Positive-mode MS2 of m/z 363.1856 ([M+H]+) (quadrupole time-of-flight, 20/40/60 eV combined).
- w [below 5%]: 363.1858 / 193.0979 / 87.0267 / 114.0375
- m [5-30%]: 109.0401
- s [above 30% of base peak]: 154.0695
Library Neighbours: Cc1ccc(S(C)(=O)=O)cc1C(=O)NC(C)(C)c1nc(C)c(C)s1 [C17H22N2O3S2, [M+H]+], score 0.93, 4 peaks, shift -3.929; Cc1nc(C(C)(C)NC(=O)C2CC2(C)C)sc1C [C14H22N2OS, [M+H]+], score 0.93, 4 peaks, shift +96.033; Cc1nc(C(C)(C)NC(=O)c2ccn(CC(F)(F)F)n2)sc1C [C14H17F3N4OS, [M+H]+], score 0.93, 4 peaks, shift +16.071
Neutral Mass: 362.1776
Candidate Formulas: C18H26N4O2S (+1.9 ppm), C11H29ClFN6O2P (+5.8 ppm), C11H26F3N6O2P (-6.5 ppm), C10H25ClF2N8O2 (+7.2 ppm); 61 CHNOPSFCl formulas within 10 ppm
Formula: C18H26N4O2S
Smiles: Cc1nc(C(C)(C)NC(=O)c2cnn(C3CCOCC3)c2C)sc1C
